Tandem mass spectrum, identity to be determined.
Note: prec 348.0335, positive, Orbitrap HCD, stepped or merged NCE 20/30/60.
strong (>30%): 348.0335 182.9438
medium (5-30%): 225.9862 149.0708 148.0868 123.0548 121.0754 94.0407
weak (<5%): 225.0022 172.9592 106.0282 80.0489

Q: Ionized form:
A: [M+H]+
Q: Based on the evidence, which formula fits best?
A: C15H14BrN3O2
Q: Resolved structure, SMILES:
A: O=C(NCCNC(=O)c1ccccc1Br)c1ccncc1
